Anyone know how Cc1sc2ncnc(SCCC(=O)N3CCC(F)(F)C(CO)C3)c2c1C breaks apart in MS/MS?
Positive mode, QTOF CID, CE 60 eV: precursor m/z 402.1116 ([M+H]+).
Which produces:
masses: [114.072,134.078,138.038,152.089,163.033,197.021,199.017,206.099]
heights: [44,15,19,50,100,71,8,9]
label: ["C6H9FN+","C6H10F2N+",null,"C6H12F2NO+","C8H7N2S+","C8H9N2S2+",null,"C9H14F2NO2+"]
Ion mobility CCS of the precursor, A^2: 191.0
